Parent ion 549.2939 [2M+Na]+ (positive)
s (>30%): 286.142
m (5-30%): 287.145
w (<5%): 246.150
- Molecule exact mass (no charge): 263.1521
- So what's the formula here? C15H21NO3
- Anyone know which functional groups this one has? amide, alcohol, methoxy, benzene ring, piperidine
- What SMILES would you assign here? c1cc(C(=O)N2CCCC(C)C2CO)ccc1OC
- Instrument: Bruker timsTOF Pro 2
- Collision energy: 40 eV
- Collision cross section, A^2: 237.6
